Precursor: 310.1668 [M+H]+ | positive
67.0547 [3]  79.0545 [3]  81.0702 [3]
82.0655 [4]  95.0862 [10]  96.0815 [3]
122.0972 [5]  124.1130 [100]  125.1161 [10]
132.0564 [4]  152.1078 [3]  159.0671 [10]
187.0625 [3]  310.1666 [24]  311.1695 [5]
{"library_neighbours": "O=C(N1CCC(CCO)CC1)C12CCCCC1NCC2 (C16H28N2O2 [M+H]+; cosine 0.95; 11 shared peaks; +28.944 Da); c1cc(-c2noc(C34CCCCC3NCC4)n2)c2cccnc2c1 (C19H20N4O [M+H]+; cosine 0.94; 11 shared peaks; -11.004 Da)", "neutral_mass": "309.1590", "candidate_formulas": "C17H19N5O (+1.8 ppm), C9H20F5N5O (+2.3 ppm), C13H24FNO6 (+2.5 ppm), C16H24ClN3O (-4.1 ppm), C14H29ClNO2P (-9.4 ppm); 21 CHNOPSFCl formulas within 10 ppm", "formula": "C17H19N5O", "smiles": "c1cn2cncc2cc1-c1noc(C23CCCCC2NCC3)n1", "name": "rac-(3aR,7aS)-3a-(3-{imidazo[1,5-a]pyridin-7-yl}-1,2,4-oxadiazol-5-yl)-octahydro-1H-indole", "instrument": "Bruker timsTOF Pro 2", "collision_energy": "20/40/60 eV combined", "ccs": "181.8"}
